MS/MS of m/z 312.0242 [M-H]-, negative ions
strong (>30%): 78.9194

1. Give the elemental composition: C13H16BrNO3
2. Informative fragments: 78.9194 = bromide
3. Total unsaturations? 6
4. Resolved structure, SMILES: O=C(O)CN(CCC)C(=O)c1cc(C)cc(Br)c1
5. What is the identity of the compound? 2-[1-(3-bromo-5-methylphenyl)-N-propylformamido]acetic acid
6. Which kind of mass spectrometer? Bruker timsTOF Pro 2
7. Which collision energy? 40 eV
8. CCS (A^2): 167.9
